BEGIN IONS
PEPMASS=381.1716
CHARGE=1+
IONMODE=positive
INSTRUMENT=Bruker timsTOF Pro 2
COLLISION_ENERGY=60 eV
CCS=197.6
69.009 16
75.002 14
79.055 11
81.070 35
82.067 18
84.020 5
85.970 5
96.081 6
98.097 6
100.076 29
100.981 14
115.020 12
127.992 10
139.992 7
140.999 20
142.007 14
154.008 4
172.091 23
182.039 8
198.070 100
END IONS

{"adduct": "[M+H]+", "formula": "C16H24N6O3S", "smiles": "o1nc(C)nc1C1(NC(=O)Nc2nnc(CCC(C)C)s2)CCOCC1"}
